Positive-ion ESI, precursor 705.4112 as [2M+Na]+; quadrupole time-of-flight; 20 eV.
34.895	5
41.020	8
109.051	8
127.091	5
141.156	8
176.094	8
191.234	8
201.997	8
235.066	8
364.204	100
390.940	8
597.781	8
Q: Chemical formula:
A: C20H27N3O2
